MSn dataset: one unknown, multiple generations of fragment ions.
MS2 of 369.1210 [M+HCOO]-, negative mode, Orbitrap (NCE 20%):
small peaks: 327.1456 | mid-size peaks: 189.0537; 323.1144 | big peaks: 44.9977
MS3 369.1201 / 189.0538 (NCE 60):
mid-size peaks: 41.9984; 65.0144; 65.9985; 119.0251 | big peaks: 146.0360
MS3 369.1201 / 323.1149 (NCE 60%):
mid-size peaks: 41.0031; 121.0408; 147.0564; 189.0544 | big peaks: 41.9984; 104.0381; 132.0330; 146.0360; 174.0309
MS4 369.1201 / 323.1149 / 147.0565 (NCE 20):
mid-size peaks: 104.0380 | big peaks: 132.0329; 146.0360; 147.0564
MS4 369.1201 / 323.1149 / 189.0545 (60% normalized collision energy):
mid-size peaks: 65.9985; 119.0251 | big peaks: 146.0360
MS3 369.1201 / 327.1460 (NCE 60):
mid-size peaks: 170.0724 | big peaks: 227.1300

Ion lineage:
C18H17N4O5-, minus C9H10NO3 gives C9H7N3O2-
C18H17N4O5-, minus CH2O2 gives C17H15N4O3-, minus C9H8N2O2 gives C8H7N2O-
C18H17N4O5-, minus CH2O2 gives C17H15N4O3-, minus C8H8NO gives C9H7N3O2-
{"formula": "C17H16N4O3", "smiles": "Cn1cc(C(=O)NCc2ccc(C(N)=O)cc2)c(-c2ccoc2)n1"}
